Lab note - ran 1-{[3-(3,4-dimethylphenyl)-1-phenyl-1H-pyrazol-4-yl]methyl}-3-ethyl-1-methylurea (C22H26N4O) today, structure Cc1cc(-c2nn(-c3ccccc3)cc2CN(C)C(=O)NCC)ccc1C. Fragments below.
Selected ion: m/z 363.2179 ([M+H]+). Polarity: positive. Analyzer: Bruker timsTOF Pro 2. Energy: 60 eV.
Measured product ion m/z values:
strong (>30%): 77.039 [C6H5+] 104.051 130.066 143.074 144.082 158.097 231.093 [C16H11N2+] 244.111 [C18H14N+] 245.109 [C17H13N2+] 246.115 [C17H14N2+]
medium (5-30%): 103.055 [C8H7+] 249.139 [C17H17N2+]
Ion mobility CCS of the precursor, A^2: 198.7
